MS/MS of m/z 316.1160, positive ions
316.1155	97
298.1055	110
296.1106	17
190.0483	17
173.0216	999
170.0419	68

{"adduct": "[M+H]+", "formula": "C15H16F3NO3", "fragments": "298.1055 C15H15F3NO2+; 173.0216 C8H4F3O+", "smiles": "O=C(NC1CCC(C(=O)O)CC1)c1ccccc1C(F)(F)F", "name": "4-[2-(trifluoromethyl)benzamido]cyclohexane-1-carboxylic acid", "instrument": "Bruker timsTOF Pro 2", "collision_energy": "20 eV", "ccs": "162.2"}
